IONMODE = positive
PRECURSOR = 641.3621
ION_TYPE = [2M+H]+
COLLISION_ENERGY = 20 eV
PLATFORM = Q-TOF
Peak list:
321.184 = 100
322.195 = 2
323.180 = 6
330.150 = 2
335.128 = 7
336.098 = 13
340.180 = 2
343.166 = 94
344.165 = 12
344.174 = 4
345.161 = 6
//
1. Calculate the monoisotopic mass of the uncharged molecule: 320.1770
2. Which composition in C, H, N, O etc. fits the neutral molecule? C14H28N2O4S
3. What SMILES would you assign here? CNC(=O)C1CN(S(=O)(=O)CC(C(C)C)C(C)C)CCO1
